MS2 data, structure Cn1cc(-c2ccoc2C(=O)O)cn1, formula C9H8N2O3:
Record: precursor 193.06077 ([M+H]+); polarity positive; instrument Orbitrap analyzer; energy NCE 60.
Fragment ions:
MZ | Relative
:-: | :-:
119.06018 | 1.00
65.03834 | 0.21
78.03358 | 0.19
134.02355 | 0.14
92.04924 | 0.12
42.03372 | 0.12
51.02277 | 0.11
160.02671 | 0.08
118.05236 | 0.06
106.02854 | 0.05
175.05032 | 0.04
63.02272 | 0.04
104.03671 | 0.03
90.03360 | 0.03
